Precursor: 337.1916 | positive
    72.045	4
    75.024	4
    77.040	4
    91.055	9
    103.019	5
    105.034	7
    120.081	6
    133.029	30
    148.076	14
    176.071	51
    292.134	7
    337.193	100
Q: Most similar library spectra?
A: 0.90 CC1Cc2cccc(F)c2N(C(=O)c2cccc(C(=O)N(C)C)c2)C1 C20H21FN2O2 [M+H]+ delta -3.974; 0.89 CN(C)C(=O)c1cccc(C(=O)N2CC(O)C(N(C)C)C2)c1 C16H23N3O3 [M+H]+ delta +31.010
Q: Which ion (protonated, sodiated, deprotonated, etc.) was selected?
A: [M+H]+
Q: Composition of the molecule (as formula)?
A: C21H24N2O2
Q: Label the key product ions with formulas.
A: 176.071 C10H10NO2+; 148.076 C9H10NO+; 133.029 C8H5O2+
Q: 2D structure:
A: CN(C)C(=O)c1cccc(C(=O)N2CCC(c3ccccc3)CC2)c1
Q: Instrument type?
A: Bruker timsTOF Pro 2
Q: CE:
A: 20/40/60 eV combined
Q: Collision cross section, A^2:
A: 192.2
